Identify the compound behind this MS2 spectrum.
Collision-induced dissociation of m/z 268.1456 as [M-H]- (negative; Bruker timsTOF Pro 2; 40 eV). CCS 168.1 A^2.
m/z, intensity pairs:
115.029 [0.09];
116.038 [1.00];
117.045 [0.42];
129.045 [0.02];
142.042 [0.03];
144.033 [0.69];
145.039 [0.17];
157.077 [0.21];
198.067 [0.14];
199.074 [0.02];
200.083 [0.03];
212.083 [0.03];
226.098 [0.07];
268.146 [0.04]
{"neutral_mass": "269.1528", "precursor_ion": "C16H18N3O-", "fragments": "226.098 C13H12N3O-, 212.083 C12H10N3O-, 198.067 C11H8N3O-, 144.033 C8H4N2O-, 142.042 C8H4N3-, 117.045 C7H5N2-, 116.038 C7H4N2-, 115.029 C7H3N2-", "formula": "C16H19N3O", "rdbe": "9", "groups": "amide; pyridine", "smiles": "C1CCCC1N(CC=C)C(=O)c1c[nH]c2ncccc12"}
